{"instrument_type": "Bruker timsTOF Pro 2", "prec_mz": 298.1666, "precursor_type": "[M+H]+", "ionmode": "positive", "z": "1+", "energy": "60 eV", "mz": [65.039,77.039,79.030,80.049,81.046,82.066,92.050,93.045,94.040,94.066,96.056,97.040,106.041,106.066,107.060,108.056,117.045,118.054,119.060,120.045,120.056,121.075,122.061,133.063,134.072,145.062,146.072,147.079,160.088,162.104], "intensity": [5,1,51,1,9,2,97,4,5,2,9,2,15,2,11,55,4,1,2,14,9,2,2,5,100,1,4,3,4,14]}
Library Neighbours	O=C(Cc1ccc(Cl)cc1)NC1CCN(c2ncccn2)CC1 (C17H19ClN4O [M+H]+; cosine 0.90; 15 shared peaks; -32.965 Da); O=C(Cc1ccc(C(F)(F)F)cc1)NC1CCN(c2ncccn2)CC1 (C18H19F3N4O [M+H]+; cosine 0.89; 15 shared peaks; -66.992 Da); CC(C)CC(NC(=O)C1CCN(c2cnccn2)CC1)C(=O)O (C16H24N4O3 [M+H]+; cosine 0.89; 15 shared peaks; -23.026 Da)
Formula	C16H19N5O
Fragments	134.072 C7H8N3+; 108.056 C5H6N3+; 92.050 C6H6N+
Smiles	Cc1ccc(C(=O)NC2CCCN(c3ncccn3)C2)cn1
